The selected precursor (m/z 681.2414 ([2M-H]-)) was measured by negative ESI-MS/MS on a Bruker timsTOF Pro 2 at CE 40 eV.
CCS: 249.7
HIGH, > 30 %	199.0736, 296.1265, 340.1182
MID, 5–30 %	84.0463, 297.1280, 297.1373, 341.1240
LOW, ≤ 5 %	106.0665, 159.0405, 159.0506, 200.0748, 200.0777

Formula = C17H18F3NO3
Smiles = O=C(O)C1(C(=O)N2CCCC(c3cccc(C(F)(F)F)c3)C2)CC1
